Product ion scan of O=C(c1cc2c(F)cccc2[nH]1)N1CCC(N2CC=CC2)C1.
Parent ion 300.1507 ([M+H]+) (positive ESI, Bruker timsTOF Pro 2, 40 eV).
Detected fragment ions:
strong (>30%): 162.0354 [C9H5FNO+]
medium (5-30%): 70.0653 [C4H8N+] 94.0652 [C6H8N+] 96.0444 [C5H6NO+] 107.0292 111.0919 [C6H11N2+] 134.0405 [C8H5FN+] 137.0711 [C7H9N2O+] 139.1235 [C8H15N2+]
weak (<5%): 68.0499 [C4H6N+] 78.0341 [C5H4N+] 122.0960 [C8H12N+]
CCS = 170.5
